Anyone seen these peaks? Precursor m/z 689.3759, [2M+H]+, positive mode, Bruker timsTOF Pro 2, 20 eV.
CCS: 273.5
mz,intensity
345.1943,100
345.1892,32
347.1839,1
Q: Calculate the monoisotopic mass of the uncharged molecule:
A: 344.1848
Q: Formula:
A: C18H24N4O3
